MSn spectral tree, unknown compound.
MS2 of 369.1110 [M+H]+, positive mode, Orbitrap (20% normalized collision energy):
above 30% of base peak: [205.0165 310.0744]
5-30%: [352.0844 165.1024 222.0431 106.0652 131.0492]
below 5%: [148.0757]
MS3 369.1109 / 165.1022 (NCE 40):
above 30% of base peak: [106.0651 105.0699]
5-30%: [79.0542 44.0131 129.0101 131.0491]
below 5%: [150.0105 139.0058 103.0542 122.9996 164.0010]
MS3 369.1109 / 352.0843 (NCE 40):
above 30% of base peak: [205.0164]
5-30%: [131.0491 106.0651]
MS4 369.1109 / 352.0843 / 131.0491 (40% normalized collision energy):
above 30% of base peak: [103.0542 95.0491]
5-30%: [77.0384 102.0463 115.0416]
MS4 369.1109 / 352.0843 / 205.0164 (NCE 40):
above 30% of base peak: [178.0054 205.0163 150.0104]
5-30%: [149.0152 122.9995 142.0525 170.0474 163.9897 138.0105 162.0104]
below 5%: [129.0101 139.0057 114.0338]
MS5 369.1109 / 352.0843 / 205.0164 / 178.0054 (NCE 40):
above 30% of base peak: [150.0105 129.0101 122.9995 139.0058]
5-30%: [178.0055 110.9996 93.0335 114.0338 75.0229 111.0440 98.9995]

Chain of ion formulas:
C19H18ClN4O2+, minus C10H5ClN2O gives C9H13N2O+
C19H18ClN4O2+, minus H3N gives C19H15ClN3O2+, minus C10H8ClN3O gives C9H7O+
C19H18ClN4O2+, minus H3N gives C19H15ClN3O2+, minus C9H9NO gives C10H6ClN2O+, minus CHN gives C9H5ClNO+
FORMULA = C19H17ClN4O2
SMILES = NC(=O)CC(NC(=O)c1cn[nH]c1-c1ccccc1Cl)c1ccccc1
